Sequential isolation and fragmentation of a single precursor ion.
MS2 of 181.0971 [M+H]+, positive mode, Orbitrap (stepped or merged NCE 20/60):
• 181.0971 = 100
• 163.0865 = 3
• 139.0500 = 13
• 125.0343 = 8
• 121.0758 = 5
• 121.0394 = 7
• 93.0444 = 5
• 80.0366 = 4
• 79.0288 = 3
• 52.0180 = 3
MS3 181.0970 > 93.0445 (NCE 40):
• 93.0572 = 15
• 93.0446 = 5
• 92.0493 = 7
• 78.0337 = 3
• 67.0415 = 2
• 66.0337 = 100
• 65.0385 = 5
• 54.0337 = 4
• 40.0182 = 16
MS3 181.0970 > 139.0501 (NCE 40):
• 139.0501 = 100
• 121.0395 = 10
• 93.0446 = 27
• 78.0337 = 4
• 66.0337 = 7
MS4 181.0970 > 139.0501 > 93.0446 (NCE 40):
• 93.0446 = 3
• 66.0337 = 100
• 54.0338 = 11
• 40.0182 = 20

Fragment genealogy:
C9H13N2O2+ -(C4H8O2)-> C5H5N2+
C9H13N2O2+ -(C3H6)-> C6H7N2O2+ -(CH2O2)-> C5H5N2+
Molecular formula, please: C9H12N2O2. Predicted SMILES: c1(C(=O)O)cn2c(n1)CCC(C)C2.
